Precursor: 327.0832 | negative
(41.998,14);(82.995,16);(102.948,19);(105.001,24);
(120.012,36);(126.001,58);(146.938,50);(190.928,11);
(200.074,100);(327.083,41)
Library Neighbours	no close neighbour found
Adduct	[M-H]-
Neutral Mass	328.0915
Candidate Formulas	C22H13FO2 (+1.6 ppm), C14H20N2O3S2 (-3.2 ppm), C14H17F5OS (-4.7 ppm); 37 CHNOPSFCl formulas within 5 ppm
Formula	C14H20N2O3S2
Smiles	O=C(NCC1CCN(S(=O)(=O)C2CC2)CC1)c1ccsc1
Instrument	Orbitrap ID-X
Collision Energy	NCE 30%
